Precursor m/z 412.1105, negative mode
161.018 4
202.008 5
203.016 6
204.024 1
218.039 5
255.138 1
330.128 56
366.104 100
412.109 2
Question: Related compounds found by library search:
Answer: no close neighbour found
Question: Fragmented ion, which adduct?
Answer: [M+HCOO]-
Question: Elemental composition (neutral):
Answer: C17H22ClN3O2S
Question: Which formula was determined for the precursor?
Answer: C18H23ClN3O4S-
Question: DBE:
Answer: 8
Question: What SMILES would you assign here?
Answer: Cn1cc(C(=O)NCC2(O)CCCCCC2)c(-c2ccc(Cl)s2)n1
Question: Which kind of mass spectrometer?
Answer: Bruker timsTOF Pro 2
Question: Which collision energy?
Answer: stepped 20/40/60 eV
Question: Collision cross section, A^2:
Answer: 200.8
